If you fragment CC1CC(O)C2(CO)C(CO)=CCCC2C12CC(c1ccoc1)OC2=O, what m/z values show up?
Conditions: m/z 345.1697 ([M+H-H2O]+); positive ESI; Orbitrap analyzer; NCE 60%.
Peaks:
67.0540 (602), 79.0540 (470), 81.0332 (957), 91.0540 (583), 95.0489 (830), 105.0696 (999), 117.0697 (450), 119.0853 (406), 129.0697 (448), 131.0854 (536), 143.0855 (695), 169.1012 (383)
